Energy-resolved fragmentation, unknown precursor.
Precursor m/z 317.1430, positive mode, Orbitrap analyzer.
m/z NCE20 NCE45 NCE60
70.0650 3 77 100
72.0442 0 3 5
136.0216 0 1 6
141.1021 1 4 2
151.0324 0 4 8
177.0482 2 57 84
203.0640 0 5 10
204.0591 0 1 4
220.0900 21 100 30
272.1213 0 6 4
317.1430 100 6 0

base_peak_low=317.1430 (C16H21N4OS+); base_peak_high=70.0650 (C4H8N+)
{"adduct": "[M+H]+", "formula": "C16H20N4OS", "smiles": "O=C1NCCCC1N1CCN(c2nsc3ccccc23)CC1"}
